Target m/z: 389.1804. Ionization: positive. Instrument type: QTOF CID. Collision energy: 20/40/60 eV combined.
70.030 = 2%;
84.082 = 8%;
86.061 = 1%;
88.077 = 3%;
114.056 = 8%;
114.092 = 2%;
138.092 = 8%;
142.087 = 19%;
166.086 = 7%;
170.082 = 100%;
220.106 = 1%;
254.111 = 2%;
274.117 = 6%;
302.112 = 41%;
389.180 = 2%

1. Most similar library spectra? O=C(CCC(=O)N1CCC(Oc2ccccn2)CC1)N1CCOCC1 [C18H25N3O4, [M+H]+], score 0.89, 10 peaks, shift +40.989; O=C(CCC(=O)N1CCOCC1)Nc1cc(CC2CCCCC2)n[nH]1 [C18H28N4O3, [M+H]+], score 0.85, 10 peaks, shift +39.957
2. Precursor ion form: [M+H]+
3. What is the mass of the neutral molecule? 388.1722
4. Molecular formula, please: C17H23F3N4O3
5. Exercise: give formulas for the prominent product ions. 302.112 C13H15F3N3O2+; 170.082 C8H12NO3+; 142.087 C7H12NO2+; 114.056 C5H8NO2+; 84.082 C5H10N+
6. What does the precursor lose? C4H9NO (morpholine) to 302.112
7. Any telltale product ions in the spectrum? 84.082 = tetrahydropyridinium (piperidine type)
8. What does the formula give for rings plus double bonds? 7
9. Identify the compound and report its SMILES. O=C(CCC(=O)N1CCCC(n2ccc(C(F)(F)F)n2)C1)N1CCOCC1
